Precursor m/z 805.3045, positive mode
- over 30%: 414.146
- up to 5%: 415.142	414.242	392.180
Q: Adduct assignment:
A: [2M+Na]+
Q: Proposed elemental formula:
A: C19H25N3O4S
Q: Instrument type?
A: Bruker timsTOF Pro 2
Q: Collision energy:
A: 20 eV
Q: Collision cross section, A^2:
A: 270.2
